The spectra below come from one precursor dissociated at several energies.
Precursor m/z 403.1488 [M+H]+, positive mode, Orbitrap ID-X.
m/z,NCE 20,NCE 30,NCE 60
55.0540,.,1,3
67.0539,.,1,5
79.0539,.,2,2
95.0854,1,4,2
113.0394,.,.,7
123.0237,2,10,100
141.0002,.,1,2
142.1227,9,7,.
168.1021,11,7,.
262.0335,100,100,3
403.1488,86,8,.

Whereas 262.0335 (C13H9FNO2S+) is the most intense fragment under gentle conditions, 123.0237 (C7H4FO+) prevails under harsh ones.
Question: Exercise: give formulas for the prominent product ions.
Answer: 262.0335 C13H9FNO2S+, 168.1021 C9H14NO2+, 123.0237 C7H4FO+
Question: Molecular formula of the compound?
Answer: C21H23FN2O3S
Question: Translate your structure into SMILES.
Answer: Cc1cc(NC(=O)c2cccc(F)c2)sc1C(=O)N1CC(C2CCOCC2)C1
